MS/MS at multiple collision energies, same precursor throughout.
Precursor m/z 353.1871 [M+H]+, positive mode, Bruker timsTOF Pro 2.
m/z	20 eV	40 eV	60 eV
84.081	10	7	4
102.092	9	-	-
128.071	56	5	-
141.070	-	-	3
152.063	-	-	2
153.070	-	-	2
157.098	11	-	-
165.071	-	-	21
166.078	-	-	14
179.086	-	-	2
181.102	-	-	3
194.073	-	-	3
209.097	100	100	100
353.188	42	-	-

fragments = 209.097 C15H13O+; 166.078 C13H10+; 165.071 C13H9+; 157.098 C7H13N2O2+; 128.071 C6H10NO2+; 84.081 C5H10N+
formula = C21H24N2O3
smiles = O=C(NCc1ccc(-c2ccc3c(c2)CCO3)cc1)N1CCCC(O)C1
